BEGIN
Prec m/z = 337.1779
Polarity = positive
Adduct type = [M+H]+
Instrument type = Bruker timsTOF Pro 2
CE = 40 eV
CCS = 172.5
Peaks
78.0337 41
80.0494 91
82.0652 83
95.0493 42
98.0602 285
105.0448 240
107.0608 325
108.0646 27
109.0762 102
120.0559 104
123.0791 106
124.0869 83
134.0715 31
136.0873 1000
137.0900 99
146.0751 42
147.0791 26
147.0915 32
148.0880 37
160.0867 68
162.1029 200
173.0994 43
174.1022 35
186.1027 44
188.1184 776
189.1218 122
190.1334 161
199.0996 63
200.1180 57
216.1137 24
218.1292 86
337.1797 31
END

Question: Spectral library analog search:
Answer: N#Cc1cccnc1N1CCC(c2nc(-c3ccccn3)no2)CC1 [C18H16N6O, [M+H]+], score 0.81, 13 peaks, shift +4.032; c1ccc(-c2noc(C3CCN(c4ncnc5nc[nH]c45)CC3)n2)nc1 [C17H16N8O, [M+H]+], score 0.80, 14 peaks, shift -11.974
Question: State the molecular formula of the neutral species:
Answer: C18H20N6O
Question: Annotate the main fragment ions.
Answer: 190.1334 C11H16N3+, 188.1184 C11H14N3+, 162.1029 C9H12N3+, 136.0873 C7H10N3+, 120.0559 C6H6N3+, 109.0762 C6H9N2+, 107.0608 C6H7N2+, 105.0448 C6H5N2+
Question: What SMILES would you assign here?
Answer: Cc1cnc(C)c(N2CCC(c3nc(-c4ccccn4)no3)CC2)n1
